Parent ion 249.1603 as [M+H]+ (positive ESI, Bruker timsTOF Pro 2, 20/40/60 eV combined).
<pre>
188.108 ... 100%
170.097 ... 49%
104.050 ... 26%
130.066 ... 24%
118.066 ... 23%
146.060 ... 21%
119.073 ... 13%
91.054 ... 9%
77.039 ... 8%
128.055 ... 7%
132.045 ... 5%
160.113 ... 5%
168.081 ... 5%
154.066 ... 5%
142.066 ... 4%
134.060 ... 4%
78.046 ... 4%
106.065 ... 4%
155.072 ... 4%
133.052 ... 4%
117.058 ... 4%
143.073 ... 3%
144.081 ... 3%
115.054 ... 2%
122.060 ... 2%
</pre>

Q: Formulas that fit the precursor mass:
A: C14H20N2O2 (+2.2 ppm), C12H25O3P (-4.5 ppm), C7H17FN8O (+8.4 ppm); 7 CHNOPSFCl formulas within 10 ppm
Q: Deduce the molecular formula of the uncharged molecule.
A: C14H20N2O2
Q: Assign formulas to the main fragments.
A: 188.108 C12H14NO+; 170.097 C12H12N+; 146.060 C9H8NO+; 130.066 C9H8N+; 119.073 C8H9N+; 118.066 C8H8N+; 104.050 C7H6N+; 91.054 C7H7+
Q: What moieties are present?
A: amide; alcohol; aniline nitrogen; benzene ring
Q: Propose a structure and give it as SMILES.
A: C=CCCCNc1ccccc1C(=O)NCCO
